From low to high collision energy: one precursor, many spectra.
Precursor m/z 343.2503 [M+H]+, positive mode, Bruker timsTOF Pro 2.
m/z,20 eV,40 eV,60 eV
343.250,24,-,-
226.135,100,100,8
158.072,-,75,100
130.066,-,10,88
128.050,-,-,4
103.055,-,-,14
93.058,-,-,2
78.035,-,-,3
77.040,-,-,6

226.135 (C14H16N3+) is most intense at low collision energy but is overtaken by 158.072 (C9H8N3+) at high collision energy.
1. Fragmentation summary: 226.135 C14H16N3+, 158.072 C9H8N3+, 130.066 C9H8N+
2. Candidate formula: C20H30N4O
3. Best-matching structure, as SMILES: CC(C)C(CCO)NCc1cn(C2CCCC2)nc1-c1ccccn1
4. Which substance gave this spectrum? 3-({[1-cyclopentyl-3-(pyridin-2-yl)-1H-pyrazol-4-yl]methyl}amino)-4-methylpentan-1-ol
